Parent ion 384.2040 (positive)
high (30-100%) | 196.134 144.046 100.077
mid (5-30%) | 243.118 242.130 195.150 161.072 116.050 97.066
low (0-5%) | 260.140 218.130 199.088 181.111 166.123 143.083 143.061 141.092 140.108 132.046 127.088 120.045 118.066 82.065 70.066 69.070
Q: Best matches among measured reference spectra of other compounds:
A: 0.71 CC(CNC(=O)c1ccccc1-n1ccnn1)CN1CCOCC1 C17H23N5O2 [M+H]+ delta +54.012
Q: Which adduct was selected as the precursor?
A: [M+H]+
Q: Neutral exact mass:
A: 383.1957
Q: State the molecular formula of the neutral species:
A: C20H25N5O3
Q: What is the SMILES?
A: C=C(C)CCC(=O)N1CCOCC1CNC(=O)c1ccccc1-n1ccnn1
Q: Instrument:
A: Bruker timsTOF Pro 2
Q: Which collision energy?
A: 40 eV
Q: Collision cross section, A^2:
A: 186.2
